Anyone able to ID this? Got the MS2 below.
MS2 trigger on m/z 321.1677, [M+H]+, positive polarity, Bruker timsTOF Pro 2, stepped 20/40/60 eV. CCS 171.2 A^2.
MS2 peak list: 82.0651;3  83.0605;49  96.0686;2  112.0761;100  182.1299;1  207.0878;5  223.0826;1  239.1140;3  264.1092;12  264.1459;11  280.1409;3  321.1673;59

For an [M+H]+ ion, the uncharged species has mass 321.1677 - 1.0073 = 320.1604 Da.
Formula: C14H20N6O3, +2.3 ppm, RDBE 8 (one of 34 candidates at 10 ppm).
Main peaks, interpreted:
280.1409 C12H18N5O3+, loss of acetonitrile (C2H3N)
264.1459 C12H18N5O2+, loss of C2H3NO
264.1092 C11H14N5O3+, loss of C3H7N
239.1140 C10H15N4O3+, loss of C4H6N2
207.0878 C9H11N4O2+, loss of C5H10N2O
112.0761 C6H10NO+, loss of C8H11N5O2
83.0605 C4H7N2+, loss of C10H14N4O3
Confirmed: Cc1nonc1C(=O)NCC1OCCN(C)C1c1cncn1C (C14H20N6O3).
